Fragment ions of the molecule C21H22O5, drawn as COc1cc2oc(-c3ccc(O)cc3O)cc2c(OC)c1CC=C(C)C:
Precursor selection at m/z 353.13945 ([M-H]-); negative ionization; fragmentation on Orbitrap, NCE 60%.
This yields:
{"mz": [107.05018,109.02946,121.02953,135.04498,145.02948,147.04507,157.06575,159.04509,171.04513,173.02416,173.06056,185.06053,215.03441,240.04173,251.10666,268.03632,279.10117,280.03619,295.09595,323.09018],
 "intensity": [16,20,8,6,25,7,6,12,8,100,7,11,5,25,5,61,8,53,21,21],
 "annotation": ["","C6H5O2-","","","C9H5O2-","C9H7O2-","C11H9O-","C10H7O2-","C11H7O2-","C10H5O3-","C11H9O2-","","","C14H8O4-","","C15H8O5-","C18H15O3-","","C18H15O4-",""]}
